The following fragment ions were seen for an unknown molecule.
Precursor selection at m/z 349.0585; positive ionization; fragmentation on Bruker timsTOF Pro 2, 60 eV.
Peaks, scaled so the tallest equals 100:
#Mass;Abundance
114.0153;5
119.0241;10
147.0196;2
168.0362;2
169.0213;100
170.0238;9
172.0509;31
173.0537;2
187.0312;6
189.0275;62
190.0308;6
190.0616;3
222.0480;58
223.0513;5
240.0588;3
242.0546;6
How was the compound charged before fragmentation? [M+H]+. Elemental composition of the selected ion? C12H12F3N4O3S+. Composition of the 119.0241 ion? C6H3N2O+. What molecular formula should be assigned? C12H11F3N4O3S. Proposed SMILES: FC(F)(F)c1cc(-c2noc(C3CCN(C)S3(=O)=O)n2)ccn1.
